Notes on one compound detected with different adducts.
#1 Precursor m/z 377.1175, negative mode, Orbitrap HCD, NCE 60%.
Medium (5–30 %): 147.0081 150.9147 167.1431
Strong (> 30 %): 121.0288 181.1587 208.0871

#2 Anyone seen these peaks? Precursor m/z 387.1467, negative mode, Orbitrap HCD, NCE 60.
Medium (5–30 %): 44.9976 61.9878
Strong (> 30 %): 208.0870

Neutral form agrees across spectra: 342.1481 from 377.1175 as [M+Cl]-, 342.1485 from 387.1467 as [M+HCOO]-.
Empirical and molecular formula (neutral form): C21H18N4O. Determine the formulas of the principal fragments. from the [M+HCOO]- precursor, 208.0870 C13H10N3-. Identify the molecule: 1-BENZYL-3-{2-PHENYLIMIDAZO[1,2-A]PYRIDIN-3-YL}UREA. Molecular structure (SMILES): O=C(NCc1ccccc1)Nc1c(-c2ccccc2)nc2ccccn12.
